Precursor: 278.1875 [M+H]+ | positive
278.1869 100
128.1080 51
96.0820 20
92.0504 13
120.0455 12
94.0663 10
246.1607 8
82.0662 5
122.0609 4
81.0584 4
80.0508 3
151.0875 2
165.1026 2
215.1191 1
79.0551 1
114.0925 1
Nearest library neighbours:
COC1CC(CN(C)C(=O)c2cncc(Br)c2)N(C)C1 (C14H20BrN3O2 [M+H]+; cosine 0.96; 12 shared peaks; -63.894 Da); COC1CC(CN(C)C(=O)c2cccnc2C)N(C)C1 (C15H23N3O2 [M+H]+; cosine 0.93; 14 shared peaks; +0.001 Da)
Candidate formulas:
C13H28NO3P (-1.6 ppm), C15H23N3O2 (+4.3 ppm), C10H21F2N7 (-8.8 ppm), C8H20FN9O (+9.9 ppm); 9 CHNOPSFCl formulas within 10 ppm
Suggest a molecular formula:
C15H23N3O2
Identify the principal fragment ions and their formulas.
128.1080 C7H14NO+; 96.0820 C6H10N+; 92.0504 C6H6N+
Molecular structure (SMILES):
COC1CC(CN(C)C(=O)c2cncc(C)c2)N(C)C1
Instrument:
Bruker timsTOF Pro 2
CE:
20/40/60 eV combined
